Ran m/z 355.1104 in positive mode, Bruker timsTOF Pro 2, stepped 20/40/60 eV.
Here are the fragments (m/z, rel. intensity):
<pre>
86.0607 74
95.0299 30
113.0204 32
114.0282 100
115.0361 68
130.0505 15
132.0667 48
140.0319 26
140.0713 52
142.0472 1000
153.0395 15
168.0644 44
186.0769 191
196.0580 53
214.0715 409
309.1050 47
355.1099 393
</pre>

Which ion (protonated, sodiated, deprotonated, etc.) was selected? [M+H]+
Seeing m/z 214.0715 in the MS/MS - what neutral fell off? C7H5F2N
Suggest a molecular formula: C16H16F2N2O5
Substructure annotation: carboxylic acid; amide; lactam; benzene ring; morpholine; aryl fluoride
SMILES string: O=C(O)C1CN(C(=O)C2CC(=O)N(c3cc(F)cc(F)c3)C2)CCO1
